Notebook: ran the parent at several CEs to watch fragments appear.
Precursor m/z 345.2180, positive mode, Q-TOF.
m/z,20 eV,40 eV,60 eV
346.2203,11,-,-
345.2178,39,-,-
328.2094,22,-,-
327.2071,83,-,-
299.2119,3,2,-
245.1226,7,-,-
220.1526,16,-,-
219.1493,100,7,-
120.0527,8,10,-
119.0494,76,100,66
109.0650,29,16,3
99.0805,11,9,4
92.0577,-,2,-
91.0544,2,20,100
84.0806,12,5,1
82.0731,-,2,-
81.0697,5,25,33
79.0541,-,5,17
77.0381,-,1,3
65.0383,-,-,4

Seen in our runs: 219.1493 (C13H19N2O+) tops the low-energy scan, 91.0544 (C7H7+) tops the high-energy scan.
{"adduct": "[M+H]+", "fragments": "327.2071 C20H27N2O2+, 219.1493 C13H19N2O+, 119.0494 C8H7O+, 109.0650 C7H9O+, 99.0805 C6H11O+, 91.0544 C7H7+, 84.0806 C5H10N+, 81.0697 C6H9+", "formula": "C20H28N2O3", "name": "N-[1-(1-hydroxycyclohexanecarbonyl)piperidin-4-yl]-2-methylbenzamide", "smiles": "C1CCCCC1(O)C(=O)N1CCC(NC(=O)c2ccccc2C)CC1"}
